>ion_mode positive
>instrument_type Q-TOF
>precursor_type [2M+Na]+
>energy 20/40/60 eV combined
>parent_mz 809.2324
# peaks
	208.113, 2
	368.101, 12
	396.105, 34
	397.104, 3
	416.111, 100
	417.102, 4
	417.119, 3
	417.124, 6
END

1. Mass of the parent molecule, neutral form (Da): 393.1213
2. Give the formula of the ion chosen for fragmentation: C36H30F8N10NaO2+
3. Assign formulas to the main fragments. 416.111 C18H15F4N5NaO+
4. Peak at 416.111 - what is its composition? C18H15F4N5NaO+
5. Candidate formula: C18H15F4N5O
6. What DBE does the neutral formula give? 12
7. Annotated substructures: amide; benzene ring; pyridine; piperidine; trifluoromethyl
8. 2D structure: O=C(c1ccc2[nH]nnc2n1)N1CCC(F)(c2ccccc2C(F)(F)F)CC1
9. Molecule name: 4-fluoro-1-{1H-[1,2,3]triazolo[4,5-b]pyridine-5-carbonyl}-4-[2-(trifluoromethyl)phenyl]piperidine
